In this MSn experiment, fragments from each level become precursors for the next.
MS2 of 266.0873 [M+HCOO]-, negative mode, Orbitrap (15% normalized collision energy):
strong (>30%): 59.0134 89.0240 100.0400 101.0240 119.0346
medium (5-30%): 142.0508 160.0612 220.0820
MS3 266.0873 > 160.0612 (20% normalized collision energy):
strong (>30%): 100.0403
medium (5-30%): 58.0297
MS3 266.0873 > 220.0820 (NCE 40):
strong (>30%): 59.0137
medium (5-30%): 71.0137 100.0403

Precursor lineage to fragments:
C9H16NO8- -(C3H6O4)-> C6H10NO4-
C9H16NO8- -(CH2O2)-> C8H14NO6-
1. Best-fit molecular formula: C8H15NO6
2. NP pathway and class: Carbohydrates > Aminosugars and aminoglycosides
3. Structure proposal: O1C(O)C(NC(C)=O)C(O)C(O)C1CO
